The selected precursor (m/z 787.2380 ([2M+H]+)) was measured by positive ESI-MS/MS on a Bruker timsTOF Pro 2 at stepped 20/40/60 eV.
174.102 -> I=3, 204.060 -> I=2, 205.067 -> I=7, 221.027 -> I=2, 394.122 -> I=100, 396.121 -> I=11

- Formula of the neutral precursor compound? C21H19N3O3S
- Propose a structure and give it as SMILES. c1(CSc2nnc(C)n2-c2ccc(C)cc2)cc(=O)oc2cc(OC)ccc12
